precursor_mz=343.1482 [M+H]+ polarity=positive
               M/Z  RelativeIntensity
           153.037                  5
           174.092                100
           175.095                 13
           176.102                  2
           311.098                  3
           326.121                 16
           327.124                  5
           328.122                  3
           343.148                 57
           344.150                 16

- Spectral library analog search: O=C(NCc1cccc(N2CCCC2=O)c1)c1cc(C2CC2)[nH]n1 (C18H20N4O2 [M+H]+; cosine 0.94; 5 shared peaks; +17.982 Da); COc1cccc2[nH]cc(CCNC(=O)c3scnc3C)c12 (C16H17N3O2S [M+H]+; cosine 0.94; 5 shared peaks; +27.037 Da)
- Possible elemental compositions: C19H22N2O2S (+2.1 ppm), C18H27ClO2S (-3.2 ppm), C15H22N2O7 (-5.2 ppm), C12H25ClFN4O2P (+6.3 ppm); 66 CHNOPSFCl formulas within 10 ppm
- Anyone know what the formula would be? C19H22N2O2S
- Ion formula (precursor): C19H23N2O2S+
- 2D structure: CS(=O)c1ccc(CNCc2cccc(N3CCCC3=O)c2)cc1
- MS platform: Bruker timsTOF Pro 2
- Energy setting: 20 eV
- CCS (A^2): 171.9
